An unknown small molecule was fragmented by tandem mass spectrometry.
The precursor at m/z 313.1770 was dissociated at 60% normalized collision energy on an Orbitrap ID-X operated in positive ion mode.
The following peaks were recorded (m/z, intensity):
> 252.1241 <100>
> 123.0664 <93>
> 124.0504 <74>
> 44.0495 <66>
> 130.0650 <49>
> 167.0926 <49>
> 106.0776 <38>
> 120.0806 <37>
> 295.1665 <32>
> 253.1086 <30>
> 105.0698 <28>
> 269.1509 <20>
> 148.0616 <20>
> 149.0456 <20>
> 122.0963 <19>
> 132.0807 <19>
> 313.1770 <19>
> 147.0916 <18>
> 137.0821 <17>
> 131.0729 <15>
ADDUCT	[M+H]+
FORMULA	C16H20N6O
SMILES	Cc1cc(C)cc(Nc2nc(NCCO)c3cnn(C)c3n2)c1
NAME	2-((6-((3,5-dimethylphenyl)amino)-1-methyl-1H-pyrazolo[3,4-d]pyrimidin-4-yl)amino)ethanol
